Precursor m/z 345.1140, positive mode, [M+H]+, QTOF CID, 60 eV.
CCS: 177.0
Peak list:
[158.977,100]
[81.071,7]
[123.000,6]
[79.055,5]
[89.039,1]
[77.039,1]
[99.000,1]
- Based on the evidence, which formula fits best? C16H22Cl2N2O2
- Structure, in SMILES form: C(=O)(NCC(C)c1c(Cl)cccc1Cl)NC1CCC(O)CC1
